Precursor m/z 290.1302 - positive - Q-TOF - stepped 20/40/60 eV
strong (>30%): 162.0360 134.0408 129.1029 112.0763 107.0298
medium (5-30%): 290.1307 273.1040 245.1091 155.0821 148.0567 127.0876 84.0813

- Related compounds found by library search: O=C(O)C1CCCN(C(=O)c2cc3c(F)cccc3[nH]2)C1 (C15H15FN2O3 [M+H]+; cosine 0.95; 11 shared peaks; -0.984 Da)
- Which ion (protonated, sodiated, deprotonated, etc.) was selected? [M+H]+
- Mass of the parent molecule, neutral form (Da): 289.1227
- Which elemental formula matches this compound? C15H16FN3O2
- What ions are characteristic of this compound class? 84.0813 = tetrahydropyridinium (piperidine type)
- Functional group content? amide, benzene ring, indole, piperidine, aryl fluoride
- Write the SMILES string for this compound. NC(=O)C1CCN(C(=O)c2cc3c(F)cccc3[nH]2)CC1
